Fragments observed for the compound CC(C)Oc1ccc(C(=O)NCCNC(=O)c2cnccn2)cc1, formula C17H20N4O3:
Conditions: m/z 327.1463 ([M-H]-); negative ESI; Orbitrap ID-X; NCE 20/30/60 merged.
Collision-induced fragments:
327.1459(1000) "C17H19N4O3-"
41.9980(560) "CNO-"
122.0353(304) "C5H4N3O-"
178.0864(125) "C10H12NO2-"
148.0398(27) "C8H6NO2-"
247.1086(21) "C13H15N2O3-"
148.0516(20) "C7H6N3O-"
